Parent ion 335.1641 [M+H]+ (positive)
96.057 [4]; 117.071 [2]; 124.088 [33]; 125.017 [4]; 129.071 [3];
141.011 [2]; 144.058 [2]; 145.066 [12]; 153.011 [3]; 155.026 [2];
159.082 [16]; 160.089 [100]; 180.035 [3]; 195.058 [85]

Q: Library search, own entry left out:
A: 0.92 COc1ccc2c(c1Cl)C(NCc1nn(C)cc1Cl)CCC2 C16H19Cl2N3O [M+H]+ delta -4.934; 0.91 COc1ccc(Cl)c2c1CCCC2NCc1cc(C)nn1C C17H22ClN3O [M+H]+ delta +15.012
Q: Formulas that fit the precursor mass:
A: C20H24F2S (+0.4 ppm), C17H23ClN4O (+2.3 ppm), C17H22F4O2 (+3.7 ppm), C12H23FN6O2S (-5.7 ppm), C14H27ClN4OS (-7.7 ppm); 46 CHNOPSFCl formulas within 10 ppm
Q: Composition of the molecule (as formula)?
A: C17H23ClN4O
Q: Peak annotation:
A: 195.058 C11H12ClO+; 159.082 C11H11O+; 145.066 C10H9O+; 125.017 C7H6Cl+; 124.088 C6H10N3+
Q: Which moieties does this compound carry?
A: methoxy, secondary amine, benzene ring, aryl chloride
Q: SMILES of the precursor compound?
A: CCn1nc(C)c(CNC2CCCc3c(OC)ccc(Cl)c32)n1
Q: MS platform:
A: Bruker timsTOF Pro 2
Q: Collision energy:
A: 40 eV
Q: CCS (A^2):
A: 180.6
